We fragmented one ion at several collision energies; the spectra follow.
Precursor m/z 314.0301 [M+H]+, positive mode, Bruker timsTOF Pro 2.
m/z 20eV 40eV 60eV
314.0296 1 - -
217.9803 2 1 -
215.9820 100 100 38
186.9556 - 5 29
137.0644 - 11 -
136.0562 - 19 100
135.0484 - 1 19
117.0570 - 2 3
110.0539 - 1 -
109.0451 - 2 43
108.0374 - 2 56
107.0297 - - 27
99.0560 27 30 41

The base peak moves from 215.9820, C8H8BrFN+, at the lowest energy to 136.0562, C8H7FN+, at the highest.
Q: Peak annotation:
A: 215.9820 C8H8BrFN+; 186.9556 C7H5BrF+; 137.0644 C8H8FN+; 136.0562 C8H7FN+; 135.0484 C8H6FN+; 109.0451 C7H6F+; 108.0374 C7H5F+; 107.0297 C7H4F+
Q: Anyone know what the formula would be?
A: C12H13BrFN3O
Q: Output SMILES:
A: C(C)c1nnc(CNc2cc(Br)c(F)cc2C)o1
